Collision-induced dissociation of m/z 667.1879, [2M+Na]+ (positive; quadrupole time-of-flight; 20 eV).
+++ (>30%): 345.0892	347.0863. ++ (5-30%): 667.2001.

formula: C15H16ClFN4O
rdbe: 9
